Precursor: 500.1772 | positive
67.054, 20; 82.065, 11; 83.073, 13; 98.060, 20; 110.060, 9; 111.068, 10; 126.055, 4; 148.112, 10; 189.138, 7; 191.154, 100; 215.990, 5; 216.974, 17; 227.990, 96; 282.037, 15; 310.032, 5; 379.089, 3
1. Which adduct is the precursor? [M+H]+
2. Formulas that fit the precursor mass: C26H28Cl2FN5 (-1.3 ppm), C21H31Cl2N7OS (+2.3 ppm), C24H29N5O3S2 (-2.5 ppm); 174 CHNOPSFCl formulas within 5 ppm
3. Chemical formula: C24H29N5O3S2
4. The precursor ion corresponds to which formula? C24H30N5O3S2+
5. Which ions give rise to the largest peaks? 282.037 C11H12N3O2S2+; 227.990 C7H6N3O2S2+; 191.154 C12H19N2+; 148.112 C10H14N+; 98.060 C5H8NO+; 83.073 C5H9N+; 82.065 C5H8N+; 67.054 C5H7+
6. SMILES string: Cc1cccc(N2CCN(C(=O)C3CCN(S(=O)(=O)c4cccc5nsnc45)CC3)CC2)c1C
7. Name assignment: 4-({4-[4-(2,3-DIMETHYLPHENYL)PIPERAZINE-1-CARBONYL]PIPERIDIN-1-YL}SULFONYL)-2,1,3-BENZOTHIADIAZOLE
8. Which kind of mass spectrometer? Orbitrap ID-X
9. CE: 45% (normalized)
